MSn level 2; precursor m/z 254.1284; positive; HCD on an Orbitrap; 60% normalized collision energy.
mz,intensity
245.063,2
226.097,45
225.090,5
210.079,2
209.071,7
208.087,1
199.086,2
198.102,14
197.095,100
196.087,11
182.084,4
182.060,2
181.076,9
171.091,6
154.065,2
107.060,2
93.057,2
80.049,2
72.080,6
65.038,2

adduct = [M+H]+
candidate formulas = C7H19N5O3S (+1.0 ppm), C15H15N3O (-1.5 ppm), C7H17ClFN7 (-2.7 ppm), C10H15F4N3 (+3.6 ppm), C8H12FN9 (+4.6 ppm)
formula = C15H15N3O
neutral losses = C2H4 (ethylene) to 226.097
class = Quinolines and derivatives / Benzoquinolines
smiles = CCOc1ccc2nc3cc(N)ccc3c(N)c2c1
name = Ethacridine
